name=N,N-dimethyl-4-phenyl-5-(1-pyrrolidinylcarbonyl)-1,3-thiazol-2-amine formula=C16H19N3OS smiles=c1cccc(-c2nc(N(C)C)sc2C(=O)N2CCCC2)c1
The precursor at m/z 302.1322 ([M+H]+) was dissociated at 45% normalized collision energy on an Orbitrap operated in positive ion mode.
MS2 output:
strong (>30%): 55.0539 62.0181 98.0596 231.0588
medium (5-30%): 46.9947 159.0912 302.1318
